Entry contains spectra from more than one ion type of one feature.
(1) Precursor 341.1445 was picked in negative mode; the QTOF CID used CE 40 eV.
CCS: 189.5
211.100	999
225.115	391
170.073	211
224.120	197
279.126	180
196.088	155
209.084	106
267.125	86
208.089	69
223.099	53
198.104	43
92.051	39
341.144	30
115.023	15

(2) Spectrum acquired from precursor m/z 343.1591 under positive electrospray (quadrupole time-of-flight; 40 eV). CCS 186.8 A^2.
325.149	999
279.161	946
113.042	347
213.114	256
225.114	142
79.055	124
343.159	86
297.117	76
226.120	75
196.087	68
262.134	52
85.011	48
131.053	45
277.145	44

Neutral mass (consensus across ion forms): 342.1518 from 341.1445 as [M-H]-, 342.1518 from 343.1591 as [M+H]+
FORMULA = C18H22N4OS
FRAGMENTS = from the [M-H]- precursor, 279.126 C16H15N4O-; 225.115 C13H13N4-; 211.100 C12H11N4-; 196.088 C12H10N3-; 170.073 C10H8N3-
SMILES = OC1(CNc2nc(-c3ccccn3)nc3c2CCC3)CCSCC1
